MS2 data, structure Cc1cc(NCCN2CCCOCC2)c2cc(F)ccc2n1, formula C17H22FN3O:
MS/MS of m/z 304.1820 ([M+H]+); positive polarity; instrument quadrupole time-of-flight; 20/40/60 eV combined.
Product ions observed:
(70.066, 22),(72.082, 22),(84.082, 48),(86.097, 76),(100.076, 164),(128.108, 535),(161.063, 47),(162.072, 43),(175.080, 75),(189.083, 28),(203.099, 150),(304.183, 999)
CCS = 169.8
